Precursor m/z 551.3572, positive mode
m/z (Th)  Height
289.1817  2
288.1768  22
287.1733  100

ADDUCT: [2M+Na]+
FORMULA: C15H24N2O2
FRAGMENTS: 287.1733 C15H24N2NaO2+
INSTRUMENT: Bruker timsTOF Pro 2
COLLISION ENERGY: 40 eV
CCS: 242.7
